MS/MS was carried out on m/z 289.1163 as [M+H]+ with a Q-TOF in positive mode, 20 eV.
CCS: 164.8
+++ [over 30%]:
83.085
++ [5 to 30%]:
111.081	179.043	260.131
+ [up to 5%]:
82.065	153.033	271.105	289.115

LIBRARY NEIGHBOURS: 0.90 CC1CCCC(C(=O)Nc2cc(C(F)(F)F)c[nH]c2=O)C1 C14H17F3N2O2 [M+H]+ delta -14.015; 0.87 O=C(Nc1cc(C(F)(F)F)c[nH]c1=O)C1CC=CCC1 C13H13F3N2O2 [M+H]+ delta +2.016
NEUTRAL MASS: 288.1086
FORMULA: C13H15F3N2O2
GROUPS: amide; pyridine; trifluoromethyl
SMILES: C(F)(F)(F)c1c[nH]c(=O)c(NC(=O)C2CCCCC2)c1
